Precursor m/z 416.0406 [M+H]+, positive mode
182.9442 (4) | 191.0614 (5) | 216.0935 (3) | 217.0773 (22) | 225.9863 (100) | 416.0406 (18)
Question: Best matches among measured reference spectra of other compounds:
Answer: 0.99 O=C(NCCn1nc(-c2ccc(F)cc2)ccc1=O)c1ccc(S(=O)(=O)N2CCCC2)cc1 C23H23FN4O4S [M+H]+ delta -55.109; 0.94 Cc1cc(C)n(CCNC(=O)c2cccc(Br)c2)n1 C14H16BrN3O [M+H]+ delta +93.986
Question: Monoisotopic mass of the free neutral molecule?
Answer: 415.0332
Question: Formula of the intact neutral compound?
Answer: C19H15BrFN3O2
Question: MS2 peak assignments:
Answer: 225.9863 C9H9BrNO+; 217.0773 C12H10FN2O+; 191.0614 C10H8FN2O+
Question: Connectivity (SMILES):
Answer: O=C(NCCn1nc(-c2ccc(F)cc2)ccc1=O)c1cccc(Br)c1
Question: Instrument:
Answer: Orbitrap ID-X
Question: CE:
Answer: NCE 20%
